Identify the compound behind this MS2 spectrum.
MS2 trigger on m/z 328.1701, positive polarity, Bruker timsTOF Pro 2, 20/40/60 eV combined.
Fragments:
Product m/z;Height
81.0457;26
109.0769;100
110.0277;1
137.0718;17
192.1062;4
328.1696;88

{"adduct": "[M+H]+", "formula": "C15H25N3O3S", "groups": "amide; pyrazole", "name": "3-tert-butyl-4-[2-(1-ethyl-1H-pyrazol-3-yl)acetyl]-1lambda6-thiomorpholine-1,1-dione", "smiles": "CCn1ccc(CC(=O)N2CCS(=O)(=O)CC2C(C)(C)C)n1"}
